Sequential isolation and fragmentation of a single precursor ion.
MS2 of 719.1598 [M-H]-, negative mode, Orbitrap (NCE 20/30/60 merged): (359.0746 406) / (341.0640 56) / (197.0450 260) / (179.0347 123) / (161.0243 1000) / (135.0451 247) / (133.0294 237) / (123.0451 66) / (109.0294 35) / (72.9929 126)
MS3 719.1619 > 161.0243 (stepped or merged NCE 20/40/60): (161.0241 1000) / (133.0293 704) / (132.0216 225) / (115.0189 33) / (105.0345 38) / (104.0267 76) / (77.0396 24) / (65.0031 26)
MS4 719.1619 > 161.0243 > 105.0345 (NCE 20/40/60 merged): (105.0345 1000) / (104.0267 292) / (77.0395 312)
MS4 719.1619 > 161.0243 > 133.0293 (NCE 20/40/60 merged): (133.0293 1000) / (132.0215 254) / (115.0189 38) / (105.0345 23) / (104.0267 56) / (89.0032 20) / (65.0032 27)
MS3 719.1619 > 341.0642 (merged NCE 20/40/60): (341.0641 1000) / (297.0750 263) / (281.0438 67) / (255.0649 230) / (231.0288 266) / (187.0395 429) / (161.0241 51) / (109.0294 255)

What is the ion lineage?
C36H31O16- -(C27H26O13)-> C9H5O3- -(C2O2)-> C7H5O-
C36H31O16- -(C27H26O13)-> C9H5O3- -(CO)-> C8H5O2-
C36H31O16- -(C18H18O9)-> C18H13O7-
Molecular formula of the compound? C36H32O16. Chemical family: Cyclobutane lignans. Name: Sagerinic acid. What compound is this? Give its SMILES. O=C(O)C(Cc1ccc(O)c(O)c1)OC(=O)C1C(C(=O)OC(Cc2ccc(O)c(O)c2)C(=O)O)C(c2ccc(O)c(O)c2)C1c1ccc(O)c(O)c1.
